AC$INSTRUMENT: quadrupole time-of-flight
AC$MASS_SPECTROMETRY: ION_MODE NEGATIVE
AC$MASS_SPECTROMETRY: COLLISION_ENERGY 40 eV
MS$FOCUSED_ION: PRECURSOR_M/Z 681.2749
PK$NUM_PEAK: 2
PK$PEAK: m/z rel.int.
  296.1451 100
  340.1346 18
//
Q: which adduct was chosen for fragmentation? [2M-H]-. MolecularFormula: C15H23N3O4S.
